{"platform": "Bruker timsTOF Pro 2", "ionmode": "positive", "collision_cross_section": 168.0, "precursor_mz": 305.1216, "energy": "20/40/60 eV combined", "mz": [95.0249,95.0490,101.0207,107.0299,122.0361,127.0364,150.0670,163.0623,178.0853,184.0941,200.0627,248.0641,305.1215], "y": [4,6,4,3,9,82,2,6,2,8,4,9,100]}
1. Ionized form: [M+H]+
2. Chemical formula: C15H14F2N4O
3. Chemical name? 4-amino-N-cyclopropyl-N-[(2,4-difluorophenyl)methyl]pyrimidine-5-carboxamide
4. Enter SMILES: Nc1ncncc1C(=O)N(Cc1ccc(F)cc1F)C1CC1
